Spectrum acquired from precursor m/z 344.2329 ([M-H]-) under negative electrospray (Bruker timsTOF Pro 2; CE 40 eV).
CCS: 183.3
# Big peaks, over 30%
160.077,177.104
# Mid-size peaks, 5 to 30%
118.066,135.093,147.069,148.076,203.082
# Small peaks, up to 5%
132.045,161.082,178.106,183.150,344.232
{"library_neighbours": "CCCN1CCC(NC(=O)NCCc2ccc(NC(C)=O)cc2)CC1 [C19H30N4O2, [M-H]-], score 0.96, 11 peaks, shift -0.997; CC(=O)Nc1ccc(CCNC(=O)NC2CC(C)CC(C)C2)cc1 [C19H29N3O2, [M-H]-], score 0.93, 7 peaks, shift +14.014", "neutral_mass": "345.2416", "candidate_formulas": "C20H31N3O2 (-4.2 ppm), C13H31N9S (-6.2 ppm), C19H36ClNO2 (-9.5 ppm); 12 CHNOPSFCl formulas within 10 ppm", "formula": "C20H31N3O2", "smiles": "C(C)(=O)Nc1ccc(CCNC(=O)NC2CCC(C)(C)CC2C)cc1"}
